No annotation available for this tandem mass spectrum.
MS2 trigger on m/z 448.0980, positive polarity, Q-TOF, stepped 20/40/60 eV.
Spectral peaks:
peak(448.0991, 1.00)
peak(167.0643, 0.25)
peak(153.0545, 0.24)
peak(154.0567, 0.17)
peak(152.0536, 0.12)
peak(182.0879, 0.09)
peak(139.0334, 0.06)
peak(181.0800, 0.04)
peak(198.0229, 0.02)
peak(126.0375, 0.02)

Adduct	[M+H]+
Neutral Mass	447.0898
Formula	C18H20F3N3O3S2
Rdbe	9
Groups	amide, sulfonamide, benzene ring, thiazole, trifluoromethyl
Smiles	Cc1nc2c(s1)C(N(C)S(=O)(=O)c1ccc(C(=O)NCC(F)(F)F)cc1)CCC2
